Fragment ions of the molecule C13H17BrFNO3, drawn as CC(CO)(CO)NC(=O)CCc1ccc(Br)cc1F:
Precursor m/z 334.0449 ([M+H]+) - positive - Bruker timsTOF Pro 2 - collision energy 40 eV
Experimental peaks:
#Peak m/z,Abundance
186.956,1.00
122.053,0.91
200.971,0.90
106.086,0.44
88.075,0.23
71.049,0.16
316.036,0.10
245.994,0.09
70.066,0.08
227.981,0.06
89.060,0.03
